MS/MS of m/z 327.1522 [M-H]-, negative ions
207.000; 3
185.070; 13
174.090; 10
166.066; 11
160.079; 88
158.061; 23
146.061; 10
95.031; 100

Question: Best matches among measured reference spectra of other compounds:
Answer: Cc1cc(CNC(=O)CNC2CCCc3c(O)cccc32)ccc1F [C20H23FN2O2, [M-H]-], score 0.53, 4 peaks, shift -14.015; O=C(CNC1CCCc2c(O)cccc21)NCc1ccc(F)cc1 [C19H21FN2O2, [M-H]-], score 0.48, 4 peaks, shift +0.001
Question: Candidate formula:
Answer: C19H21FN2O2
Question: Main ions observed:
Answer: 185.070 C11H9N2O-, 158.061 C10H8NO-, 146.061 C9H8NO-, 95.031 C6H4F-
Question: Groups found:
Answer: amide; methoxy; aniline nitrogen; benzene ring; aryl fluoride
Question: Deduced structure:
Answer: COc1ccc2c(c1NCC(=O)NCc1ccc(F)cc1)CCC2
Question: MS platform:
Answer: Bruker timsTOF Pro 2
Question: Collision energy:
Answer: 40 eV
Question: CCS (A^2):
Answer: 183.3
